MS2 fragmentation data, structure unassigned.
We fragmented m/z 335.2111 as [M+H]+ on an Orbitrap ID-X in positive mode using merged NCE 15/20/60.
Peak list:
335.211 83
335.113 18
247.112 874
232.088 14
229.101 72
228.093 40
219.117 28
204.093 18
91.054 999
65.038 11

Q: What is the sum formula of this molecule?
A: C22H26N2O
Q: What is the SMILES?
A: C(CNCc1c(OCc2ccccc2)ccc2ccccc12)N(C)C
